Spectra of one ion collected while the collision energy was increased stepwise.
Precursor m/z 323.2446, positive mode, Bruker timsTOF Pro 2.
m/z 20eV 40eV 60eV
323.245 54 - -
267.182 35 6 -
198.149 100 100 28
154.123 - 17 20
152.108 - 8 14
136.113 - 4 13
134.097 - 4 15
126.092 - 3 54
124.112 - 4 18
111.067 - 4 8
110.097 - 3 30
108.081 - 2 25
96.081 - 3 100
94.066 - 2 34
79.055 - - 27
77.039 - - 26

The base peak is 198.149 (C11H20NO2+) when the collision energy is low and 96.081 (C6H10N+) when it is high.
What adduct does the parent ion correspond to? [M+H]+. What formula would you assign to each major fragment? 267.182 C13H23N4O2+; 198.149 C11H20NO2+; 154.123 C9H16NO+; 152.108 C9H14NO+; 136.113 C9H14N+; 134.097 C9H12N+; 126.092 C7H12NO+; 124.112 C8H14N+. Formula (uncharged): C17H30N4O2. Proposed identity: 7-[(1-tert-butyl-1H-1,2,4-triazol-5-yl)methyl]-3-ethoxy-7-azaspiro[3.5]nonan-1-ol. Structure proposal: CCOC1CC(O)C12CCN(Cc1ncnn1C(C)(C)C)CC2.
